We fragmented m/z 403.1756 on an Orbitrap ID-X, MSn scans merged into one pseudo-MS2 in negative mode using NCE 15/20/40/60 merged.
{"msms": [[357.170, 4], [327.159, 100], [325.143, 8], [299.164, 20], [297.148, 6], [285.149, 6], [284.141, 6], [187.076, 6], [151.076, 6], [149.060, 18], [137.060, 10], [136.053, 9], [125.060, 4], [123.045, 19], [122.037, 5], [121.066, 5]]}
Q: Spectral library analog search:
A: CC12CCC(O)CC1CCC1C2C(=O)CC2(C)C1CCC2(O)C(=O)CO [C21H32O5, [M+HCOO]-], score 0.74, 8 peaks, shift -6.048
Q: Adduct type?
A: [M+HCOO]-
Q: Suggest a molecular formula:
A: C21H26O5
Q: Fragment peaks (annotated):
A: 327.159 C20H23O4-; 325.143 C20H21O4-; 299.164 C19H23O3-; 284.141 C18H20O3-; 149.060 C9H9O2-; 137.060 C8H9O2-; 136.053 C8H8O2-; 123.045 C7H7O2-
Q: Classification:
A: Hydroxysteroids
Q: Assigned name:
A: prednisone
Q: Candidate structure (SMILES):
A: C12CCC3=CC(=O)C=CC3(C)C1C(=O)CC1(C)C2CCC1(O)C(=O)CO
